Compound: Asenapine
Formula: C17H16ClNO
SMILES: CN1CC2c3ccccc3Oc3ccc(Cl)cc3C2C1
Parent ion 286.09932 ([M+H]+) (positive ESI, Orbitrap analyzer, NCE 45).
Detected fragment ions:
44.04941   1.00 <C2H6N+>
165.07002   0.04 <C13H9+>
166.07783   0.15 <C13H10+>
192.09352   0.03 <C15H12+>
194.07288   0.06 <C11H13ClN+>
201.04688   0.14 <C13H10Cl+>
215.02632   0.14 <C13H8ClO+>
219.08109   0.04 <C16H11O+>
220.08888   0.07
229.04208   0.24 <C14H10ClO+>
255.05762   0.03 <C16H12ClO+>
286.10040   0.16 <C17H17ClNO+>
